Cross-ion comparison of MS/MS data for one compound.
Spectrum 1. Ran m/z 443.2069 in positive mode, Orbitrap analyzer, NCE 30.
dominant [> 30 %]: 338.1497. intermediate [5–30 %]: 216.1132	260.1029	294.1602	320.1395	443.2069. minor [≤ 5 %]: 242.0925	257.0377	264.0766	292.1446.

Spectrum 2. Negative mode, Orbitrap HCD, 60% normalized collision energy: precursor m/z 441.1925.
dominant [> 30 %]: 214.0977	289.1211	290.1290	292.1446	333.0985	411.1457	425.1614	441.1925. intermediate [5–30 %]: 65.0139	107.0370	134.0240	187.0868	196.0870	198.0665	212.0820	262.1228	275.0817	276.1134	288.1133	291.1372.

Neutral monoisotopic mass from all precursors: 442.1996 from 443.2069 as [M+H]+, 442.1998 from 441.1925 as [M-H]-.
Formula	C26H26N4O3
Fragments	from the [M+H]+ precursor, 338.1497 C19H20N3O3+; 320.1395 C19H18N3O2+; 294.1602 C18H20N3O+; 216.1132 C12H14N3O+
Smiles	COc1cccc(NC(=O)c2cnn3c2NC2=C(C(=O)CC(C)(C)C2)C3c2ccccc2)c1
